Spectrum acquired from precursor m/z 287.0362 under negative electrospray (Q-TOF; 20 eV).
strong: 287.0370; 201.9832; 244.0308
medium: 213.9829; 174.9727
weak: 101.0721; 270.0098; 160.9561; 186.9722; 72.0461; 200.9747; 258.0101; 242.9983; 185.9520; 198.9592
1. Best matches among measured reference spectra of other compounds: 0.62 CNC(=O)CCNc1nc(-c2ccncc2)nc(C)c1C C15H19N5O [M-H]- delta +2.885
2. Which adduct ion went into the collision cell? [M-H]-
3. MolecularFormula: C12H14Cl2N2O2
4. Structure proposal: CC(CN)C(=O)NC1COc2c1ccc(Cl)c2Cl
